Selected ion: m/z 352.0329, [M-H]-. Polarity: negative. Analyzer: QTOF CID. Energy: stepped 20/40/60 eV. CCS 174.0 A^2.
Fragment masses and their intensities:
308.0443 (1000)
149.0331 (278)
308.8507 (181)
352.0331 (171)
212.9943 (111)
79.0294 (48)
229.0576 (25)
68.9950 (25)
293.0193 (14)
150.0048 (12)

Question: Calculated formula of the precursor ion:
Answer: C10H9F3N5O4S-
Question: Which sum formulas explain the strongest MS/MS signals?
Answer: 308.0443 C9H9F3N5O2S-, 149.0331 C5H4F3N2-, 79.0294 C4H3N2-
Question: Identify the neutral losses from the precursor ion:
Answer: CO2 (carbon dioxide) to 308.0443
Question: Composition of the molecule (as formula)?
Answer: C10H10F3N5O4S
Question: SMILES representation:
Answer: c1(C(=O)O)c(NS(=O)(=O)c2cc(C(F)(F)F)nn2C)cnn1C
